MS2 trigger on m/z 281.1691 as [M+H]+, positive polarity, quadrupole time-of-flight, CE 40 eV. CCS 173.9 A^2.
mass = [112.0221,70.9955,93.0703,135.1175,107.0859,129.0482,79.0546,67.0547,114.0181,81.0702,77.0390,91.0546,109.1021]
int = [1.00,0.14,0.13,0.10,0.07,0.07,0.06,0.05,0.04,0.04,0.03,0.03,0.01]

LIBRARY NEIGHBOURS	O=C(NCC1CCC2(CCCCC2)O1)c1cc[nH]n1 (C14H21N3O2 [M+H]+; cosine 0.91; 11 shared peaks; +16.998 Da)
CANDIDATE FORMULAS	C13H29O2PS (-2.7 ppm), C15H24N2OS (+3.2 ppm), C14H26ClFO2 (+4.6 ppm), C11H24N2O6 (-5.8 ppm); 16 CHNOPSFCl formulas within 10 ppm
FORMULA	C15H24N2OS
SMILES	Cc1nc(CNC(=O)CCCC2CCCCC2)cs1
